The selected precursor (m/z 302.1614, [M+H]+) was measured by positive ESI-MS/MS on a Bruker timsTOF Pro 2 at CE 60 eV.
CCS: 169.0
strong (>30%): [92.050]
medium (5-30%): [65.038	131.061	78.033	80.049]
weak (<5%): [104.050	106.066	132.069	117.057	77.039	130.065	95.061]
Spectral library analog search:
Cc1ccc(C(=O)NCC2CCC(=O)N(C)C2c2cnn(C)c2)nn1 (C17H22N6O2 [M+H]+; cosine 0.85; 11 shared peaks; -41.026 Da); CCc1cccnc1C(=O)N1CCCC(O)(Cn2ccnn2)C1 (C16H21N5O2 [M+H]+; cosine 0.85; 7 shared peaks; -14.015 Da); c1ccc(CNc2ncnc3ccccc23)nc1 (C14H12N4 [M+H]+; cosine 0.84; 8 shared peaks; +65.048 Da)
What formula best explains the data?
C15H19N5O2
Any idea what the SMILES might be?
CC1CCOCCN1C(=O)c1cn(Cc2ccccn2)nn1
What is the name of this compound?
5-methyl-4-{1-[(pyridin-2-yl)methyl]-1H-1,2,3-triazole-4-carbonyl}-1,4-oxazepane
